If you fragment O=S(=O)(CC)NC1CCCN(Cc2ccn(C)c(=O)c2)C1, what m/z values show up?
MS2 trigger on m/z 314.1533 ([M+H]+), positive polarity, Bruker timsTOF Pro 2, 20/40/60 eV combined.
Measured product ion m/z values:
314.154 (100) 205.134 (32) 177.139 (4) 162.092 (4) 123.068 (9) 122.061 (12) 110.061 (17) 94.066 (33) 84.081 (4)
Collision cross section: 165.4
